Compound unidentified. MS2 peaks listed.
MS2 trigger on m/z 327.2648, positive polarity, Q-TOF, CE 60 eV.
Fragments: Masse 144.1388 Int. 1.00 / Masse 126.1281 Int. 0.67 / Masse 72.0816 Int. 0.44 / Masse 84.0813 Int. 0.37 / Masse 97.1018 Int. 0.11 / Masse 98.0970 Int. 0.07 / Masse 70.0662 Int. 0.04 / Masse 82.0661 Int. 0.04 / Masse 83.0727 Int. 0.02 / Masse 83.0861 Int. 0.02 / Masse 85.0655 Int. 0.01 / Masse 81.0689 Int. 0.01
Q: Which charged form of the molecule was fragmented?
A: [M+H]+
Q: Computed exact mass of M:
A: 326.2569
Q: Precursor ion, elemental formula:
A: C18H35N2O3+
Q: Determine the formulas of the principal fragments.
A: 144.1388 C8H18NO+; 126.1281 C8H16N+; 72.0816 C4H10N+
Q: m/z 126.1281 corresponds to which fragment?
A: C8H16N+
Q: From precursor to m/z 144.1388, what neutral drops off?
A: C10H17NO2
Q: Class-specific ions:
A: 84.0813 = tetrahydropyridinium (piperidine type); 72.0816 = valine immonium
Q: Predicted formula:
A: C18H34N2O3
Q: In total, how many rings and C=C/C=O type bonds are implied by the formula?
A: 3
Q: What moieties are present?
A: amide, alcohol, piperidine
Q: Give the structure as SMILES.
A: CCC1(CO)CCN(C(=O)C(NC(=O)CC(C)C)C(C)C)CC1
